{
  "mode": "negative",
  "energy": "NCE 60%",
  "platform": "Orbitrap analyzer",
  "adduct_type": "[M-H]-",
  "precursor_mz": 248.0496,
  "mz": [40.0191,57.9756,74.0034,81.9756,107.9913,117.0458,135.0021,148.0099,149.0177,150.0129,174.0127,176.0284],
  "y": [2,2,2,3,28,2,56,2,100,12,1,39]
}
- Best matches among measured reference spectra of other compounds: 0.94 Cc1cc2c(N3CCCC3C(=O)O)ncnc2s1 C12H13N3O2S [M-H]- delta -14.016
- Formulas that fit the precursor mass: C8H15ClF3NS (+1.2 ppm), C11H11N3O2S (-1.3 ppm), C11H8F5N (-3.3 ppm); 15 CHNOPSFCl formulas within 5 ppm
- Deduce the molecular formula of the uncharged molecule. C11H11N3O2S
- Fragment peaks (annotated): 176.0284 C8H6N3S-, 150.0129 C6H4N3S-, 149.0177 C7H5N2S-, 135.0021 C6H3N2S-
- Structural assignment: O=C(O)C1CCCN1c1ncnc2sccc12
